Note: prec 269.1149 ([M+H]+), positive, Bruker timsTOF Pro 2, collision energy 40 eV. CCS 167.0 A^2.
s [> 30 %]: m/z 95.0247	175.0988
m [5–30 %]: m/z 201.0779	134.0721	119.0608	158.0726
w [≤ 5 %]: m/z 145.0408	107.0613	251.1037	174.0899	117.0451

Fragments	201.0779 C10H9N4O+, 175.0988 C9H11N4+, 95.0247 C4H3N2O+
Formula	C13H12N6O
Smiles	Cn1cnc(-c2ccc(NC(=O)c3cc[nH]n3)cc2)n1
Name	N-[4-(1-methyl-1H-1,2,4-triazol-3-yl)phenyl]-1H-pyrazole-3-carboxamide
